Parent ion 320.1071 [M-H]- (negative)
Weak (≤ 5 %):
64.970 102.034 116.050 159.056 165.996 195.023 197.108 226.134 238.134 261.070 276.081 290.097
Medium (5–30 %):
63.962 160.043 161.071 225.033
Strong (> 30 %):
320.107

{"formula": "C15H19N3O3S", "precursor_ion": "C15H18N3O3S-", "fragments": "225.033 C9H9N2O3S-; 161.071 C9H9N2O-; 160.043 C6H10NO2S-; 63.962 O2S-", "smiles": "N#Cc1ccc(S(=O)(=O)N2CCCC3CC32)c(NCCO)c1", "instrument": "Orbitrap ID-X", "collision_energy": "NCE 20%"}
